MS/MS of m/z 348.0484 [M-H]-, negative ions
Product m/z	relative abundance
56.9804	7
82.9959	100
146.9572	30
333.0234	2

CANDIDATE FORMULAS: C15H15N3O3S2 (+0.6 ppm), C11H11F3N5O3P (+1.5 ppm), C13H16ClNO8 (-2.2 ppm), C14H11F4NO5 (-4.8 ppm); 57 CHNOPSFCl formulas within 5 ppm
FORMULA: C15H15N3O3S2
SMILES: Cc1c(NS(=O)(=O)c2cccs2)c(=O)n(-c2ccccc2)n1C
INSTRUMENT: Orbitrap ID-X, MSn scans merged into one pseudo-MS2
COLLISION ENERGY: NCE 20/30/40/60 merged
